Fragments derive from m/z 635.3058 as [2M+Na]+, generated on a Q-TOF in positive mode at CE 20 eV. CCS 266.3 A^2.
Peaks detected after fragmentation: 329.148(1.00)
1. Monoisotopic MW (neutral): 306.1580
2. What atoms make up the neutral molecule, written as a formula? C16H22N2O4
